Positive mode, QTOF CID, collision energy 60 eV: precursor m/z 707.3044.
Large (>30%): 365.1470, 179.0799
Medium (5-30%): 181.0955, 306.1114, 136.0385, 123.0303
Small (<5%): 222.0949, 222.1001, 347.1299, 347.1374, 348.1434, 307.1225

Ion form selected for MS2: [2M+Na]+. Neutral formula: C19H22N2O4. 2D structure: c12ccccc1c(OCC(=O)N1CCCC(O)(CC(N)=O)C1)ccc2.
